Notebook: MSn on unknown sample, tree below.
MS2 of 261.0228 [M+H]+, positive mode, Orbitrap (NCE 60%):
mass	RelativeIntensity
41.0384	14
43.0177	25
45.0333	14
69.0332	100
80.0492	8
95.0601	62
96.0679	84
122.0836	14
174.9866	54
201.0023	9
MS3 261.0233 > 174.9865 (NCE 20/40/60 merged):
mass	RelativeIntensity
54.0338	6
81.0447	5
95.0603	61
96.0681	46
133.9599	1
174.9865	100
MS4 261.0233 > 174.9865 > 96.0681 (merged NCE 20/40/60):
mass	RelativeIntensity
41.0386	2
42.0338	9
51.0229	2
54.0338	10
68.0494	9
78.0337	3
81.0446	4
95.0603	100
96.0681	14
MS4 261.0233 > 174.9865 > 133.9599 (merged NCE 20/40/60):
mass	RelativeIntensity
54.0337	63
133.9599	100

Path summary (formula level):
C9H14BrN2O2+ -(C4H6O2)-> C5H8BrN2+ -(Br)-> C5H8N2+
C9H14BrN2O2+ -(C4H6O2)-> C5H8BrN2+ -(C2H3N)-> C3H5BrN+
{"formula": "C9H13BrN2O2", "smiles": "C(C(=O)O)C(C)n1nc(C)c(Br)c1C"}
